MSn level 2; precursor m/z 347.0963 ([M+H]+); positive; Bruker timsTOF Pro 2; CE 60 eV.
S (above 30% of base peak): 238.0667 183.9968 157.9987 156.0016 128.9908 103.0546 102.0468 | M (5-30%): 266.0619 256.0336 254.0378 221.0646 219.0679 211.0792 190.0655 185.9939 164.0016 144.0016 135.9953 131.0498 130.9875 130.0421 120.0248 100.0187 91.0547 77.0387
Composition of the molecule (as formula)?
C18H16ClFN2O2
Annotation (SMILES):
c1(NC(=O)c2oc3ccccc3c2CN(C)C)ccc(Cl)cc1F
